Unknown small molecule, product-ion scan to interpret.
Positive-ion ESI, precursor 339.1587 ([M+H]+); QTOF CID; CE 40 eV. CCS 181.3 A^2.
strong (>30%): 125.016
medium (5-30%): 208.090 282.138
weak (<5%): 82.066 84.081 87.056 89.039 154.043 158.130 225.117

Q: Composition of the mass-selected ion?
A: C16H24ClN4O2+
Q: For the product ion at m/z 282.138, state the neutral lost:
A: C2H3NO
Q: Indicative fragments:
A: 125.016 = chlorobenzyl
Q: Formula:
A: C16H23ClN4O2
Q: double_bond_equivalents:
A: 7
Q: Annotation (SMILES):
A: C1CC(NC(=O)CNC(=O)CN)CCN1Cc1ccc(Cl)cc1
